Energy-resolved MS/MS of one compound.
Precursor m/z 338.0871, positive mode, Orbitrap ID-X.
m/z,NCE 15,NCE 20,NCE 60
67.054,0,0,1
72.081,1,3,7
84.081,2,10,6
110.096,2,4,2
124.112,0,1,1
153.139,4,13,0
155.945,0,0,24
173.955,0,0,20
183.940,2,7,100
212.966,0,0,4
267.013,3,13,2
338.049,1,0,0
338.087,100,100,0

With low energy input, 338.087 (C15H21BrN3O+) is the prominent product ion; with high energy input, 183.940 (C6H3BrNO+) is.
Q: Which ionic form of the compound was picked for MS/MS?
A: [M+H]+
Q: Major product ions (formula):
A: 267.013 C11H12BrN2O+; 183.940 C6H3BrNO+; 155.945 C5H3BrN+; 153.139 C9H17N2+
Q: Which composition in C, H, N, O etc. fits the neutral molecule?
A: C15H20BrN3O
Q: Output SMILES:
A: O=C(c1cncc(Br)c1)N1CCC(N2CCCC2)CC1
